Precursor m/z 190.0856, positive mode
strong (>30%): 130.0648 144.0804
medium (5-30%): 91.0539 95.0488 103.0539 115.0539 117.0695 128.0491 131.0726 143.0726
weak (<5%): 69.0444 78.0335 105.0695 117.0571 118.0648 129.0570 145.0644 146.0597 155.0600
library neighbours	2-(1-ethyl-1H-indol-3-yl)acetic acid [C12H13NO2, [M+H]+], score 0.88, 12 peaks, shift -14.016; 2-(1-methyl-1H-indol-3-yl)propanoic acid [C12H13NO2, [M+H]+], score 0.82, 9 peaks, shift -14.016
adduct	[M+H]+
neutral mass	189.0790
formula	C11H11NO2
fragments	146.0597 C9H8NO+; 144.0804 C10H10N+; 143.0726 C10H9N+; 131.0726 C9H9N+; 130.0648 C9H8N+; 128.0491 C9H6N+; 115.0539 C9H7+
smiles	Cc1cc2ccccc2n1CC(=O)O
instrument	Orbitrap ID-X
collision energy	NCE 60%
